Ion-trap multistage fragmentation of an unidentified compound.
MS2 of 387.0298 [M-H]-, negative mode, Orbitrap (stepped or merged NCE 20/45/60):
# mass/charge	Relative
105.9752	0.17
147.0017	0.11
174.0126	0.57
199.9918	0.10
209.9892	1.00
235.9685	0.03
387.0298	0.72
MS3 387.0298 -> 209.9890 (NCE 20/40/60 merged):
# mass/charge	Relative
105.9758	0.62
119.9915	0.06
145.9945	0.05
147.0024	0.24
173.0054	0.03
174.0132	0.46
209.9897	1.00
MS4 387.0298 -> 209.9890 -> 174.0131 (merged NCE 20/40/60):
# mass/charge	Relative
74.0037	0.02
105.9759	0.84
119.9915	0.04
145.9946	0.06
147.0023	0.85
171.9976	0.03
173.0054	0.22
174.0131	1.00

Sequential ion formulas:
C15H11ClF3N4OS- -(C7H6F3NO)-> C8H5ClN3S- -(ClH)-> C8H4N3S-
Which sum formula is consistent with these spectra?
C15H12ClF3N4OS
SMILES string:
O=C(Nc1cnc(-c2ccc(Cl)s2)nc1)N1CC2CC2(C(F)(F)F)C1
